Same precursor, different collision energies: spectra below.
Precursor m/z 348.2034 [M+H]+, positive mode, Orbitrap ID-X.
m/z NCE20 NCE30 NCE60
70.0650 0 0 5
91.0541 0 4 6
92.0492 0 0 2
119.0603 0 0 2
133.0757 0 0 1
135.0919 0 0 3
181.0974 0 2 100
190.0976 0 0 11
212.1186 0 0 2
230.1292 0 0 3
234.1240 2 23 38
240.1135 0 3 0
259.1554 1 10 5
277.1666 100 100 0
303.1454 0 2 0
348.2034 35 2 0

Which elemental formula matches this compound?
C17H25N5O3
Structure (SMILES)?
CCNC(=O)N1CCN(C(=O)c2cc(N3CCOCC3)ccn2)CC1
